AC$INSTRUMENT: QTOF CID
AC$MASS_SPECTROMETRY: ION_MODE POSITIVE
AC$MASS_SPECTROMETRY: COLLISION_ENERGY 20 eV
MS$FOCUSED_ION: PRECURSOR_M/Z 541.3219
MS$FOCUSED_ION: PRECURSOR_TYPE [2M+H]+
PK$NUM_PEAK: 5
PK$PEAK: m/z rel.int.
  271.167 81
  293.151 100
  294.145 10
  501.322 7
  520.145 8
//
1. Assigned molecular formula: C13H22N2O4
2. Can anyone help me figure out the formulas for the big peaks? 271.167 C13H23N2O4+
